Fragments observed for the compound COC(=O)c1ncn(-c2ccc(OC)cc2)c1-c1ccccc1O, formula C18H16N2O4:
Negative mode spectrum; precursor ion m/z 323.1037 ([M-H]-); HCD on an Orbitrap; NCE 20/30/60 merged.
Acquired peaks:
323.1034 100
185.0346 74
276.0531 35
261.0660 28
275.0455 21
291.0767 17
156.0321 11
277.0609 7
118.0291 6
279.1136 4
142.0292 4
249.0654 4
